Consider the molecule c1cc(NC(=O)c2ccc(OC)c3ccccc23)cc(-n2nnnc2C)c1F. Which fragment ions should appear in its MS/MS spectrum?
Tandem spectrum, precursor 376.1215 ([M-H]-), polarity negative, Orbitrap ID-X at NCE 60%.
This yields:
332.0842 3
317.0611 15
312.0782 3
289.0664 5
284.0830 3
270.0671 3
190.0419 20
176.0263 13
172.0513 4
171.0434 3
168.0452 9 C11H6NO-
163.0548 100
156.0201 8
145.0292 3
143.0488 6 C8H5N3-
142.0417 9
122.0283 31
102.0220 4
41.9982 4 CNO-
